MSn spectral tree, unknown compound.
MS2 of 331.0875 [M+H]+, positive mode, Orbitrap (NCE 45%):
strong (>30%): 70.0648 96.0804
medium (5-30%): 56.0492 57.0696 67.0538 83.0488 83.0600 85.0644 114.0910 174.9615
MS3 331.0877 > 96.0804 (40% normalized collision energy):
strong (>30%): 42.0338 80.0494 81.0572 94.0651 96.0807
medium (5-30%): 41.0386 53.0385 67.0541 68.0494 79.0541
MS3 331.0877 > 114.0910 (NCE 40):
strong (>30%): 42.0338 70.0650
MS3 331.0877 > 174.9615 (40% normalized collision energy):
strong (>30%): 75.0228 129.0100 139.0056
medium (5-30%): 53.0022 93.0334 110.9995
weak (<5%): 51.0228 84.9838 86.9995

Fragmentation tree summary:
C14H20ClN2O3S+ -(C8H10ClNO3S)-> C6H10N+
C14H20ClN2O3S+ -(C8H8ClNO2S)-> C6H12NO+
C14H20ClN2O3S+ -(C8H16N2O)-> C6H4ClO2S+
Question: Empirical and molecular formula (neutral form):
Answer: C14H19ClN2O3S
Question: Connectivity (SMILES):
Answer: Clc1ccccc1S(=O)(=O)NC1CN(C2CCOCC2)C1
